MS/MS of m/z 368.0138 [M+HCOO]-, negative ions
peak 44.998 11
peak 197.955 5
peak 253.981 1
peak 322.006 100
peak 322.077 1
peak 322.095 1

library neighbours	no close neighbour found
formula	C14H14BrNO3
smiles	O=C(NCCC(O)c1ccoc1)c1cccc(Br)c1
instrument	Orbitrap ID-X
collision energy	NCE 15
